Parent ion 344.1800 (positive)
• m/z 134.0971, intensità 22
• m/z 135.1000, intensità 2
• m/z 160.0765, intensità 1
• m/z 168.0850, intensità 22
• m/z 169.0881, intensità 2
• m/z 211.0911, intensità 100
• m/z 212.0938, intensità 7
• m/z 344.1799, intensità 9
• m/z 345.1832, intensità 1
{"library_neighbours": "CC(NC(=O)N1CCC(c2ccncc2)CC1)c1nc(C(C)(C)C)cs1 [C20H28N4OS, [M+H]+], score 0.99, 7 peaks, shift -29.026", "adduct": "[M+H]+", "formula": "C19H25N3OS", "fragments": "211.0911 C10H15N2OS+; 168.0850 C9H14NS+; 134.0971 C9H12N+", "smiles": "c1ccc2c(c1)CN(C(=O)NC(C)c1nc(C(C)(C)C)cs1)CC2", "instrument": "Bruker timsTOF Pro 2", "collision_energy": "20 eV", "ccs": "186.6"}
